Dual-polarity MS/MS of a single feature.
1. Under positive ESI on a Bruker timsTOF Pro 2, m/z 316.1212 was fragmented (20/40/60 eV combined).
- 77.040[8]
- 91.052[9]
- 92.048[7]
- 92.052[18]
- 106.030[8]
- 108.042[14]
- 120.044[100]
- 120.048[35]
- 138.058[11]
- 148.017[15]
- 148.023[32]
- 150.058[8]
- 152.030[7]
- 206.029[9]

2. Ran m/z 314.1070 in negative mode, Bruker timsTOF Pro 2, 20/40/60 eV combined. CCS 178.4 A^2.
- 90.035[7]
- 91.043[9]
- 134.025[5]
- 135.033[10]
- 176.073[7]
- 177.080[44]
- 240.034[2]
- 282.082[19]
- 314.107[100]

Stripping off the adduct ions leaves 315.1139 from 316.1212 as [M+H]+; 315.1143 from 314.1070 as [M-H]-.
{"formula": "C14H21NO5S", "fragments": "from the [M+H]+ precursor, 120.044 C7H6NO+; 108.042 C6H6NO+; 106.030 C6H4NO+; 91.052 C7H7+; 77.040 C6H5+", "smiles": "CCCOC(=O)c1ccc(NS(=O)(=O)CC(C)OC)cc1"}
